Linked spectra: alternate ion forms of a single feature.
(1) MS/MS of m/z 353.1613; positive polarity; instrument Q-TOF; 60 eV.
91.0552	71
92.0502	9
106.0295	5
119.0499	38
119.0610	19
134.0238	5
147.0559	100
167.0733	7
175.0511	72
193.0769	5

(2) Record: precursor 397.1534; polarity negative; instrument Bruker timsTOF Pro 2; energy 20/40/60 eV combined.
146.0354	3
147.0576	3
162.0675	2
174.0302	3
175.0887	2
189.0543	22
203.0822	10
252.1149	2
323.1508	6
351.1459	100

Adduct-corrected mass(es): 352.1540 from 353.1613 as [M+H]+, 352.1552 from 397.1534 as [M+HCOO]-.
Write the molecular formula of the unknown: C19H20N4O3
Major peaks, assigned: from the [M+H]+ precursor, 175.0511 C9H7N2O2+, 147.0559 C8H7N2O+, 119.0610 C7H7N2+, 119.0499 C8H7O+, 91.0552 C7H7+
Proposed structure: O=C(NCc1cccc(C(=O)NCC)c1)c1cn(C)nc1-c1ccoc1
